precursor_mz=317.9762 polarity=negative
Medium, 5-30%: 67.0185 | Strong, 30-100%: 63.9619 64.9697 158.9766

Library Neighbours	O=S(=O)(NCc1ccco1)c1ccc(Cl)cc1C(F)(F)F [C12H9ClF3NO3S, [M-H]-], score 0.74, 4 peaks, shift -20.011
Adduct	[M-H]-
Neutral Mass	318.9837
Formula	C12H11Cl2NO3S
Precursor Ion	C12H10Cl2NO3S-
Rdbe	7
Smiles	O=S(=O)(NCc1ccco1)c1cc(Cl)c(Cl)cc1C
Instrument	Orbitrap ID-X
Collision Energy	NCE 60
